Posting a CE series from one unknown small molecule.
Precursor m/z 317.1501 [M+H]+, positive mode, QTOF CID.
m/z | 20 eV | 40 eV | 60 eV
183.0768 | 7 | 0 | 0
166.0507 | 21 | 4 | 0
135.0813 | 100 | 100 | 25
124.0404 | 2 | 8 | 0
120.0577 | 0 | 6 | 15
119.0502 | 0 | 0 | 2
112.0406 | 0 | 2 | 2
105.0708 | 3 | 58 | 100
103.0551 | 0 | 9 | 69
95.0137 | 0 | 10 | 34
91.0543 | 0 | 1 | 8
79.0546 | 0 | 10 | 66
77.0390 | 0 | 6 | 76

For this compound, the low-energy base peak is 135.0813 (C9H11O+) and the high-energy base peak is 105.0708 (C8H9+).
Formula	C17H20N2O4
Smiles	c1(C(C)NC(=O)CCNC(=O)c2ccco2)ccccc1OC
